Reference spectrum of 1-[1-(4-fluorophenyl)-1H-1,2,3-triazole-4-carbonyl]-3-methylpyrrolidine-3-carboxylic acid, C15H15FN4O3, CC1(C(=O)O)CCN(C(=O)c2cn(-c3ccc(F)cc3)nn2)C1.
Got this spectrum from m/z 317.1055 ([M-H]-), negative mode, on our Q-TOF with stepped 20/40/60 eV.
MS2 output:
# m/z,intensidade,atribuição
110.041,0.04,
126.056,0.03,C6H8NO2-
128.072,1.00,C6H10NO2-
134.041,0.12,
162.036,0.08,
177.046,0.29,
245.109,0.66,
289.100,0.14,
317.105,0.24,C15H14FN4O3-
Collision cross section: 181.2
